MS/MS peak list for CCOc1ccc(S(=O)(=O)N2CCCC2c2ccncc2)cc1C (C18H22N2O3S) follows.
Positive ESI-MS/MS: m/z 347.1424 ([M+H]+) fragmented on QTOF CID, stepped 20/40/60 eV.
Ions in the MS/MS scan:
strong (>30%): 147.0923 [C9H11N2+] 347.1432 [C18H23N2O3S+]
medium (5-30%): 80.0498 [C5H6N+] 93.0578 [C6H7N+] 119.0607 [C7H7N2+] 132.0687 [C8H8N2+] 145.0765 [C9H9N2+]
weak (<5%): 79.0419 [C5H5N+] 104.0496 [C7H6N+] 105.0449 [C6H5N2+] 106.0654 [C7H8N+] 120.0812 [C8H10N+]
